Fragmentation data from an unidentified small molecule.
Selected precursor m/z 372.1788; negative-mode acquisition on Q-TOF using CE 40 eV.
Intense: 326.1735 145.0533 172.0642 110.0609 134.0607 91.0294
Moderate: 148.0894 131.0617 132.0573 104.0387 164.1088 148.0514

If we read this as [M+HCOO]-, the neutral should be 372.1788 - 44.9982 = 327.1806 Da.
At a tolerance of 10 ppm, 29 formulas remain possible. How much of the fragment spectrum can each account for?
C16H21N7O -0.5 ppm, 100%
C13H22FN7O2 -4.0 ppm, 100%
C14H26N5O2P -5.5 ppm, 100%
C15H26ClN5O -6.1 ppm, 100%
C16H26FN3OS +7.7 ppm, 100%
Fragment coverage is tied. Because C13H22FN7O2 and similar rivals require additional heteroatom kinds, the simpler C16H21N7O is chosen (-0.5 ppm; RDBE 10).
Fragment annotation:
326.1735 C16H20N7O-, loss of formic acid from the adduct (CH2O2)
172.0642 C8H6N5-, loss of C9H16N2O3
164.1088 C10H14NO-, loss of C7H8N6O2
134.0607 C8H8NO-, loss of C9H14N6O2
110.0609 C6H8NO-, loss of C11H14N6O2
Here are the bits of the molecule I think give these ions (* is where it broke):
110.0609 *NC(=O)C1=CCCC1
The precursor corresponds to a C16H21N7O species with structure CC1(CNC(=O)C2=CCCC2)CCN(c2ccc3nnnn3n2)C1.
